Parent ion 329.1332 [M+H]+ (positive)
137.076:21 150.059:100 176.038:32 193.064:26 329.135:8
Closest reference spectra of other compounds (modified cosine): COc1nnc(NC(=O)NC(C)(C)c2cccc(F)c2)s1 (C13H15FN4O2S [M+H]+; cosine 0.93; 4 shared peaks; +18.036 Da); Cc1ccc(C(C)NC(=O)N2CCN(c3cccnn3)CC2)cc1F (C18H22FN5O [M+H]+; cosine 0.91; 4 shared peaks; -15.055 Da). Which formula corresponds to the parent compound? C15H21FN2O3S. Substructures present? sulfone; urea; benzene ring; pyrrolidine; aryl fluoride. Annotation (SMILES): C(=O)(NC(C)c1ccc(C)c(F)c1)N1CCC(S(C)(=O)=O)C1. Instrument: Bruker timsTOF Pro 2. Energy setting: 20 eV. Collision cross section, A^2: 247.6.
